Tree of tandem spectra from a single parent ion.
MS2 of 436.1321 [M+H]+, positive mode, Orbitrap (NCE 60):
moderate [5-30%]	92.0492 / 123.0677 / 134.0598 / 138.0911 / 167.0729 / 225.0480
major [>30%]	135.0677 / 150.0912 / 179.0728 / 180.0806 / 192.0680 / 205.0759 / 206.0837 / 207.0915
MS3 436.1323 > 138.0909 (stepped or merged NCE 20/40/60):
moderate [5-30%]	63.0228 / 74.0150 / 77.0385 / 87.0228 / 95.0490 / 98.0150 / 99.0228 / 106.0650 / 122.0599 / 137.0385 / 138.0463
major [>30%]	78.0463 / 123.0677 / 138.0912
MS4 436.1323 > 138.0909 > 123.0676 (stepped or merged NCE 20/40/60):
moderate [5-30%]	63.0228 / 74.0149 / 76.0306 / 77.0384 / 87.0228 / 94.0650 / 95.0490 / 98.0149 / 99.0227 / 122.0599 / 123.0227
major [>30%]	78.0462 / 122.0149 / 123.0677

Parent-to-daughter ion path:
C23H22N3O4S+ -(C15H10N2O3S)-> C8H12NO+ -(CH3)-> C7H9NO+
1. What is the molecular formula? C23H21N3O4S
2. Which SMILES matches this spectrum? COc1ccc(C)cc1NC(=O)CN1N=C(c2ccccc2)c2ccccc2S1(=O)=O
